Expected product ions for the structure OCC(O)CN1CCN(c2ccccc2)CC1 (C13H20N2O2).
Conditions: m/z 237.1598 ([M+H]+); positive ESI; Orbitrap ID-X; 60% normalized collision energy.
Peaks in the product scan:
[42.0336; 13% / 56.0492; 41% / 70.0648; 57% / 84.0804; 11% / 95.0488; 19% / 103.0539; 12% / 104.0491; 54% / 106.0648; 9% / 118.0648; 33% / 120.0805; 100% / 132.0805; 30% / 160.0993; 40%]
